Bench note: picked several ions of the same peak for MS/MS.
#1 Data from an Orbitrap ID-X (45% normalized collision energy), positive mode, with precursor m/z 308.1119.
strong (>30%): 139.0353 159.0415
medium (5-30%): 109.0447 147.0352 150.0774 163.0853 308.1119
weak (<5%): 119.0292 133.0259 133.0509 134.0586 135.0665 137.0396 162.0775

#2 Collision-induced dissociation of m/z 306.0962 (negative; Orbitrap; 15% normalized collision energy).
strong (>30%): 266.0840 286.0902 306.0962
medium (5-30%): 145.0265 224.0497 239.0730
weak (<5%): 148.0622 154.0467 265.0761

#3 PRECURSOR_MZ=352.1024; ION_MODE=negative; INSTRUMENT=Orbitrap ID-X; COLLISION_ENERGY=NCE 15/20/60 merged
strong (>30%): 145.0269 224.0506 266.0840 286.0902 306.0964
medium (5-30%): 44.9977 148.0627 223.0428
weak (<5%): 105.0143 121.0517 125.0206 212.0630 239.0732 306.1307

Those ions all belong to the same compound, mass 307.1046 from 308.1119 as [M+H]+, 307.1035 from 306.0962 as [M-H]-, 307.1042 from 352.1024 as [M+HCOO]-.
{"formula": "C14H12F3N5", "fragments": "from the [M+HCOO]- precursor, 306.0964 C14H11F3N5-, 286.0902 C14H10F2N5-, 266.0840 C14H9FN5-, 148.0627 C6H6N5-, 145.0269 C7H4F3-", "smiles": "Cn1ncc2c(NCCc3ccc(F)c(F)c3F)ncnc21"}
